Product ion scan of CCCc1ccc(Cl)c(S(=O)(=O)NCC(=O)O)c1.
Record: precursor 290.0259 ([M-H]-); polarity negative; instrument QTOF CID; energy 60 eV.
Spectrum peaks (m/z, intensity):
small at m/z 182.036 / 232.021 [C9H11ClNO2S-].
medium at m/z 103.042 / 132.082 / 190.018.
large at m/z 77.966 [NO2S-].
